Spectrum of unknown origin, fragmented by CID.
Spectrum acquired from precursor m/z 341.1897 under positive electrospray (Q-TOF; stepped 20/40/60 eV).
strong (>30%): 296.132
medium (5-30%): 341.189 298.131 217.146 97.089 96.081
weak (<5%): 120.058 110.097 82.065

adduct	[M+H]+
formula	C17H28N2O3S
smiles	CN(C)CC1CCN(CCOc2cccc(S(C)(=O)=O)c2)CC1
name	({1-[2-(3-methanesulfonylphenoxy)ethyl]piperidin-4-yl}methyl)dimethylamine
